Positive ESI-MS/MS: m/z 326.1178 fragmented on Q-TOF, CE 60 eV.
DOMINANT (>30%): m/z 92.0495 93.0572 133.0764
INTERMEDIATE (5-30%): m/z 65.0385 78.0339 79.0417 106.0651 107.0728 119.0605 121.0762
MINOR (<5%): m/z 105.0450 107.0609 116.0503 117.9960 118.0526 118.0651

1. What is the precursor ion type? [M+H]+
2. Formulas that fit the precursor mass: C8H18F3N3O7 (+2.6 ppm), C14H19N3O4S (+2.8 ppm), C13H21ClFNO5 (+4.0 ppm), C12H22ClFN3O2P (-5.2 ppm), C7H19F3N5O4P (-6.6 ppm); 56 CHNOPSFCl formulas within 10 ppm
3. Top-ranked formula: C14H19N3O4S
4. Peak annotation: 133.0764 C8H9N2+, 121.0762 C7H9N2+, 119.0605 C7H7N2+, 106.0651 C7H8N+, 93.0572 C6H7N+, 92.0495 C6H6N+, 79.0417 C5H5N+, 78.0339 C5H4N+
5. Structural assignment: COCCN(Cc1ccccn1)S(=O)(=O)c1c(C)noc1C
